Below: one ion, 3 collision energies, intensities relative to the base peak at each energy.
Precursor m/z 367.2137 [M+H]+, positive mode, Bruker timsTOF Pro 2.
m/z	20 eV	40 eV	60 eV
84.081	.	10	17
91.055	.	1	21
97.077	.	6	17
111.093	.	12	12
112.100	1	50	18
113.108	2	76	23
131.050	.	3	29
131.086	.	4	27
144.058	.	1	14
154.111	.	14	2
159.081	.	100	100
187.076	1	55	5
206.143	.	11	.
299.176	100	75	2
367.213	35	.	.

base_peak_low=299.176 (C18H23N2O2+); base_peak_high=159.081 (C11H11O+)
FORMULA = C21H26N4O2
SMILES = CCc1oc2ccccc2c1CC(=O)N1CCN(CC)C(c2ncc[nH]2)C1
